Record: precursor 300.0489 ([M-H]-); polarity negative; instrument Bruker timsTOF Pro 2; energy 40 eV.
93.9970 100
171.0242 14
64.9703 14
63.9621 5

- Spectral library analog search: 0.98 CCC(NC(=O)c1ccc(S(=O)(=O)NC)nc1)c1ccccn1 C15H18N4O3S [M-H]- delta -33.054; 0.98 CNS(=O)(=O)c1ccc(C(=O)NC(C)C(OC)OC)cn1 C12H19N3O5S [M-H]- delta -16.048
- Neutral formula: C11H15N3O3S2
- Deduce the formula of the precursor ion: C11H14N3O3S2-
- Major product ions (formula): 171.0242 C6H7N2O2S-, 93.9970 CH4NO2S-, 64.9703 HO2S-, 63.9621 O2S-
- Which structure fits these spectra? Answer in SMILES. CNS(=O)(=O)c1ccc(C(=O)NCC2CSC2)cn1
